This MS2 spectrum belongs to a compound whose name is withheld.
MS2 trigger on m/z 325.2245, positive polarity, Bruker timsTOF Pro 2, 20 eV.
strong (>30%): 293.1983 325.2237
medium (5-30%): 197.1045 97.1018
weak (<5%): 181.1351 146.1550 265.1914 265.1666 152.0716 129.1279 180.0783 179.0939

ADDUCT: [M+H]+
FORMULA: C16H28N4O3
GROUPS: amide, methoxy
SMILES: COCCC(NC(=O)c1cn(C2CCOCC2)nn1)C(C)(C)C
NAME: N-(1-methoxy-4,4-dimethylpentan-3-yl)-1-(oxan-4-yl)-1H-1,2,3-triazole-4-carboxamide
